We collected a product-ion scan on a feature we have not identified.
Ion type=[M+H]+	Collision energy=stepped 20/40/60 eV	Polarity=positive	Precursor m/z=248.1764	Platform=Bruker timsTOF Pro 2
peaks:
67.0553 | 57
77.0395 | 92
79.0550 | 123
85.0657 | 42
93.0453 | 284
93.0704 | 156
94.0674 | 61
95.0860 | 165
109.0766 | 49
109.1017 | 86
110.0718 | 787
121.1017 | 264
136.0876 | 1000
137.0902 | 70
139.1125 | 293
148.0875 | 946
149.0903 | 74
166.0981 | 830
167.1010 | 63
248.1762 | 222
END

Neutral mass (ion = [M+H]+): 248.1764 - 1.0073 = 247.1691 Da.
With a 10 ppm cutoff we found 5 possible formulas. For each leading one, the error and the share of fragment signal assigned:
C11H22FN3O2 -1.9 ppm, 10%
C14H21N3O +2.7 ppm, 89%
C12H26NO2P -4.0 ppm, 14%
C7H18FN9 +8.9 ppm, 43%
The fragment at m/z 139.1125 argues against C7H18FN9, since only C14H21N3O gives a fit, namely C9H15O+.
The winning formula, C14H21N3O, shows a +2.7 ppm deviation and RDBE 6.
What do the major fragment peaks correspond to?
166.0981 C8H12N3O+, loss of C6H10
148.0875 C8H10N3+, loss of C6H12O
139.1125 C9H15O+, loss of C5H7N3
136.0876 C7H10N3+, loss of C7H12O
121.1017 C9H13+, loss of C5H9N3O
110.0718 C5H8N3+, loss of C9H14O
93.0453 C5H5N2+, loss of C9H17NO
Fragments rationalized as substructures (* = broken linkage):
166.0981 *OCCC(*)Nc1nccc(C)n1
139.1125 *C1CCOC2(CCCC2)C1
110.0718 *Nc1nccc(C)n1
93.0453 *c1nccc(C)n1
Output: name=4-methyl-N-{6-oxaspiro[4.5]decan-9-yl}pyrimidin-2-amine; formula=C14H21N3O; smiles=Cc1ccnc(NC2CCOC3(CCCC3)C2)n1
